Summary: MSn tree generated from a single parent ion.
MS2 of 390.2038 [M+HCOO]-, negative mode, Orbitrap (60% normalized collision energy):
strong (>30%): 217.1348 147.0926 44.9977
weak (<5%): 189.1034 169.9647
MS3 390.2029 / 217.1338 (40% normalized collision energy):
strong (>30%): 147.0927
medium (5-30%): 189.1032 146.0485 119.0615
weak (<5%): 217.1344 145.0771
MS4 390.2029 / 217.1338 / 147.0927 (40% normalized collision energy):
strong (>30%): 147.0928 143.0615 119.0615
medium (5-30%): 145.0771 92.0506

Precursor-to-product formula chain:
C20H28N3O5-, minus C7H11NO4 gives C13H17N2O-, minus C4H6O gives C9H11N2-
Formula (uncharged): C19H27N3O3
Propose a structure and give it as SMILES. CC(C)C(=O)N1CCCc2ccc(NC(=O)NCC3CCCO3)cc21
